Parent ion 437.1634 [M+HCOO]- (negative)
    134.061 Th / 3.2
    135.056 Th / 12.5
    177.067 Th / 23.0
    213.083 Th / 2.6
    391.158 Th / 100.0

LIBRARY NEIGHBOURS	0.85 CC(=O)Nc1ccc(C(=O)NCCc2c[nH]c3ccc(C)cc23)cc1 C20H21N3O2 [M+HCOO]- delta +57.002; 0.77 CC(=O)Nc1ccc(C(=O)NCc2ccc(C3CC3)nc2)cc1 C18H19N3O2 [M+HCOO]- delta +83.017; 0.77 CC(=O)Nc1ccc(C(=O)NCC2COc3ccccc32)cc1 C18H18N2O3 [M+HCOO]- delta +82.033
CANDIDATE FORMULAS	C22H21FN4O2 (+0.9 ppm), C13H24N6O8 (-0.9 ppm), C13H28F3N4O2PS (+7.5 ppm); 118 CHNOPSFCl formulas within 10 ppm
FORMULA	C22H21FN4O2
FRAGMENTS	391.158 C22H20FN4O2-, 177.067 C9H9N2O2-, 135.056 C7H7N2O-
NEUTRAL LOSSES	CH2O2 (formic acid from the adduct) to 391.158
SMILES	CC(=O)Nc1cccc(C(=O)NC2CCCc3c2cnn3-c2ccccc2F)c1
INSTRUMENT	Bruker timsTOF Pro 2
COLLISION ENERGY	20/40/60 eV combined
CCS	206.4
